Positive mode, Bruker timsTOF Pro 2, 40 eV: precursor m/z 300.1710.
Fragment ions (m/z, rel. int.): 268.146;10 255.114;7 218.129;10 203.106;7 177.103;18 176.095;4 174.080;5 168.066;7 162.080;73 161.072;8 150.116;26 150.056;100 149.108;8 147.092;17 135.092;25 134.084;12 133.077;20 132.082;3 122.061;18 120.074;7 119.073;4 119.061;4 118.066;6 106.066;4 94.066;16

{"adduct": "[M+H]+", "neutral_mass": "299.1634", "precursor_ion": "C17H22N3O2+", "fragments": "177.103 C10H13N2O+; 162.080 C9H10N2O+; 150.116 C9H14N2+; 150.056 C8H8NO2+; 147.092 C9H11N2+; 135.092 C8H11N2+; 133.077 C8H9N2+; 122.061 C7H8NO+", "formula": "C17H21N3O2", "rdbe": "9", "groups": "amide, aniline nitrogen, benzene ring", "smiles": "CN(C)c1ccccc1N(C)C(=O)c1coc(CC2CC2)n1"}
